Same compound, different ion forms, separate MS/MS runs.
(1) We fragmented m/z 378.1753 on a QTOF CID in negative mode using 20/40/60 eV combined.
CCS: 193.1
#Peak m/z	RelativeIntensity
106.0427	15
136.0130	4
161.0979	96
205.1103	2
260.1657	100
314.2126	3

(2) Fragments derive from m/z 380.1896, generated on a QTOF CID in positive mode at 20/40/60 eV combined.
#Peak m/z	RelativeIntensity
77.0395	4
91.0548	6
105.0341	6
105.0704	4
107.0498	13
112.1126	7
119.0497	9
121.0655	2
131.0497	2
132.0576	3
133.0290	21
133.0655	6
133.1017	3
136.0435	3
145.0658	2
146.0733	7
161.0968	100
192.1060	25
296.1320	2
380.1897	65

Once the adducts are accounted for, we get 379.1826 from 378.1753 as [M-H]-; 379.1823 from 380.1896 as [M+H]+.
What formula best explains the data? C20H29NO4S. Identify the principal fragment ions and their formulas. from the [M-H]- precursor, 260.1657 C16H22NO2-; 161.0979 C11H13O-; 106.0427 C7H6O-. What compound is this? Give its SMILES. c1ccc2c(c1)OC(C)(C)CC2C(=O)N(CCCC)C1CCS(=O)(=O)C1.
